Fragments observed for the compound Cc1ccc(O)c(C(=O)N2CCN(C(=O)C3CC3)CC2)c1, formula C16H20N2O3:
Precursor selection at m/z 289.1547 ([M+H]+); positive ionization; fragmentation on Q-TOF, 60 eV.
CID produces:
69.034=0.10 <C4H5O+>
77.039=1.00 <C6H5+>
79.055=0.27 <C6H7+>
87.092=0.42 <C4H11N2+>
107.049=0.58 <C7H7O+>
135.045=0.45 <C8H7O2+>
